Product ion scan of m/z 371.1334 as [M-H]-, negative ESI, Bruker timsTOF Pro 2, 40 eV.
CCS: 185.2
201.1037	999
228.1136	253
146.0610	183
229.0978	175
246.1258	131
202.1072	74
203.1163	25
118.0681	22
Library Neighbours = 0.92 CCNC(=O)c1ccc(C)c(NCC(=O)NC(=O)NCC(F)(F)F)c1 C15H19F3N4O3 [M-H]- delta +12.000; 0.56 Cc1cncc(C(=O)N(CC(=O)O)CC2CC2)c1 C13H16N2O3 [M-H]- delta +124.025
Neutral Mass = 372.1409
Candidate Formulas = C16H19F3N4O3 (-0.7 ppm), C14H30ClN2O3PS (+0.9 ppm), C14H19ClF2N8 (+4.7 ppm); 104 CHNOPSFCl formulas within 10 ppm
Formula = C16H19F3N4O3
Smiles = Cc1ccc(C(=O)NC2CC2)cc1NCC(=O)NC(=O)NCC(F)(F)F
